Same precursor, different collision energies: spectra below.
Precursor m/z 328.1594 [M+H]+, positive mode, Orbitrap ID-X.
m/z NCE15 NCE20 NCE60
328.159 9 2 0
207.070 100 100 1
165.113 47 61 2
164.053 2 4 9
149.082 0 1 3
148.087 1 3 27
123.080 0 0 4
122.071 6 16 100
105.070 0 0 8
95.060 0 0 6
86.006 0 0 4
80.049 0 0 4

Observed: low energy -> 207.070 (C9H11N4S+) base peak; high energy -> 122.071 (C6H8N3+) base peak.
Elemental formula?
C17H21N5S
Identify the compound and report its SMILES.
Cc1cc(C)cc(NC(=S)N2CCN(c3ncccn3)CC2)c1
Name:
N-(3,5-dimethylphenyl)-4-(2-pyrimidinyl)-1-piperazinecarbothioamide
